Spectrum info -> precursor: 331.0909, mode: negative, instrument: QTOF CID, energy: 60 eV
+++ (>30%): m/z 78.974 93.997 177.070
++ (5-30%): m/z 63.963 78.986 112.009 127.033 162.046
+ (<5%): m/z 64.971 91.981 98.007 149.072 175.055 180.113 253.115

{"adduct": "[M-H]-", "fragments": "177.070 C6H13N2O2S-, 162.046 C5H10N2O2S-, 93.997 CH4NO2S-, 78.986 CH3O2S-, 78.974 HNO2S-", "formula": "C12H20N4O3S2", "rdbe": "5", "groups": "amide; aniline nitrogen; sulfonamide; piperidine", "smiles": "CNc1snc(C)c1C(=O)N1CCCC(NS(C)(=O)=O)C1"}
